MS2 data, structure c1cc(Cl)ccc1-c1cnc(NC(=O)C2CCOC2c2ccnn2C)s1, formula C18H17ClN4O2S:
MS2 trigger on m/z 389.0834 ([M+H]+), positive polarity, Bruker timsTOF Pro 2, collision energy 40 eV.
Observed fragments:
- Major: 236.989 [C10H6ClN2OS+]
- Moderate: 134.019 153.103 [C8H13N2O+]
- Minor: 123.092 [C7H11N2+] 150.011 168.988 211.010 [C9H8ClN2S+]
Collision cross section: 195.1
